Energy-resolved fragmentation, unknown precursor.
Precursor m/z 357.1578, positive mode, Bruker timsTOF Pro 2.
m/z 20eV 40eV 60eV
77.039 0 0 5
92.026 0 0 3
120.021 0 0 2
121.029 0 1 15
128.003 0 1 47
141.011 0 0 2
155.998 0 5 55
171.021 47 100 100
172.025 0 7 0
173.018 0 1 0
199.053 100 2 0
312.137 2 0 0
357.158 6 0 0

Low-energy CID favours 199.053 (C10H12ClO2+), whereas high-energy CID favours 171.021 (C8H8ClO2+).
How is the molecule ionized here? [M+H]+
Formula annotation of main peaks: 199.053 C10H12ClO2+; 171.021 C8H8ClO2+; 155.998 C7H5ClO2+; 128.003 C6H5ClO+; 121.029 C7H5O2+
What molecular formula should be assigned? C17H25ClN2O4
Structure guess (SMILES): CCOc1c(Cl)cc(CN2CCCC2(COC)C(N)=O)cc1OC
